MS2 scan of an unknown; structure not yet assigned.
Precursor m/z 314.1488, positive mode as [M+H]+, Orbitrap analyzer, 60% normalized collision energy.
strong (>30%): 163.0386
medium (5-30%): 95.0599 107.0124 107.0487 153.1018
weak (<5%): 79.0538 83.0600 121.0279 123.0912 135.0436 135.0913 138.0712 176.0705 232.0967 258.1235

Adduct [M+H]+ -> M = 314.1488 - 1.0073 = 313.1415 Da
17 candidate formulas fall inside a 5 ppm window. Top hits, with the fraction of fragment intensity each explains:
C10H16FN9O2 +1.4 ppm, 44%
C15H21F2N3S -2.9 ppm, 74%
C17H19N3O3 -3.6 ppm, 99%
C8H21FN7O3P -3.9 ppm, 82%
C9H21ClFN7O2 -4.5 ppm, 62%
In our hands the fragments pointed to C17H19N3O3: -3.6 ppm, RDBE 10.
Main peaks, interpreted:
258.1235 C14H16N3O2+, loss of C3H4O
163.0386 C9H7O3+, loss of C8H13N3
135.0913 C8H11N2+, loss of C9H9NO3
107.0487 C7H7O+, loss of C10H13N3O2
107.0124 C6H3O2+, loss of C11H17N3O
95.0599 C5H7N2+, loss of C12H13NO3
79.0538 C6H7+, loss of C11H13N3O3
Assign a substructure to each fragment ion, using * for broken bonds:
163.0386 *C(=O)c1cccc2c1OCCO2
135.0913 *CC(C*)Cn1cc(C)cn1
95.0599 *Cn1cc(C)cn1
Candidate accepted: Cc1cnn(CC2CN(C(=O)c3cccc4c3OCCO4)C2)c1, C17H19N3O3.
